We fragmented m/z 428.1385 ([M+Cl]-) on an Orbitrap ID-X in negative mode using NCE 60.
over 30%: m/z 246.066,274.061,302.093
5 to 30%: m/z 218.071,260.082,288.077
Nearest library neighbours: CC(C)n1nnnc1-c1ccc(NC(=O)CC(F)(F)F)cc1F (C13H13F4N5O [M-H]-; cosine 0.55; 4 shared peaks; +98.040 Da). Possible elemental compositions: C22H23N3O4 (+0.6 ppm), C19H30ClF2NOS (-3.5 ppm), C16H32N3O2PS2 (+4.4 ppm); 47 CHNOPSFCl formulas within 5 ppm. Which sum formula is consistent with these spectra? C22H23N3O4. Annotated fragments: 302.093 C18H12N3O2-. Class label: Organoheterocyclic compounds > Diazanaphthalenes > Benzodiazines. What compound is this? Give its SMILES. C#Cc1cccc(Nc2ncnc3cc(OCCOC)c(OCCOC)cc23)c1. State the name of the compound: Erlotinib.
